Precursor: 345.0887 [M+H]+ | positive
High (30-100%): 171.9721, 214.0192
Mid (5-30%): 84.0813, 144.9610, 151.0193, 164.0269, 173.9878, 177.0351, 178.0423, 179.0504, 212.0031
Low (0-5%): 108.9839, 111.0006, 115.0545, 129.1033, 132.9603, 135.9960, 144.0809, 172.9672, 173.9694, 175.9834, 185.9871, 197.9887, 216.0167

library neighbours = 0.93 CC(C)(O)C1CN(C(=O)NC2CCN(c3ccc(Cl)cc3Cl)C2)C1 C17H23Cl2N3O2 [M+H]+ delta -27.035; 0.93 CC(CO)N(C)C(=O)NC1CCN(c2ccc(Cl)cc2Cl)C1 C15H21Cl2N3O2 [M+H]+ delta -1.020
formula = C14H18Cl2N4O2
fragments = 214.0192 C10H10Cl2N+; 212.0031 C10H8Cl2N+; 178.0423 C10H9ClN+; 173.9878 C7H6Cl2N+; 171.9721 C7H4Cl2N+; 164.0269 C9H7ClN+; 144.9610 C6H3Cl2+; 84.0813 C5H10N+
smiles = CNC(=O)NCC(=O)NC1CCN(c2ccc(Cl)cc2Cl)C1
instrument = Bruker timsTOF Pro 2
collision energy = 60 eV
ccs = 178.2
